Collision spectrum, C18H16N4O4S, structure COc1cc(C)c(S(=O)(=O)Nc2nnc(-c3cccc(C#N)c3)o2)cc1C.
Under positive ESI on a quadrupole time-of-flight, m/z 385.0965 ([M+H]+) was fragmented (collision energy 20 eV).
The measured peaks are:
strong (>30%): 135.0811 199.0432
medium (5-30%): 151.0759 201.0405
weak (<5%): 163.0868 385.0981
Ion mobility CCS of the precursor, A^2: 198.2
